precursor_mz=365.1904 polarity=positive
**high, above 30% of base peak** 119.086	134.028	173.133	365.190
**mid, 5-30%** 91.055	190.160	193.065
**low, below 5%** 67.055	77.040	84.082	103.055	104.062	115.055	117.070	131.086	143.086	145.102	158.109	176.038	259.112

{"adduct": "[M+H]+", "neutral_mass": "364.1821", "candidate_formulas": "C27H24O (+1.1 ppm), C24H25FO2 (-2.0 ppm), C19H28N2O3S (+2.9 ppm), C19H25FN2O4 (+9.0 ppm); 55 CHNOPSFCl formulas within 10 ppm", "formula": "C19H28N2O3S", "smiles": "Cc1ccc(C2(CNC(=O)CCN3CCCS3(=O)=O)CCC2)cc1C", "instrument": "Bruker timsTOF Pro 2", "collision_energy": "20/40/60 eV combined", "ccs": "188.4"}
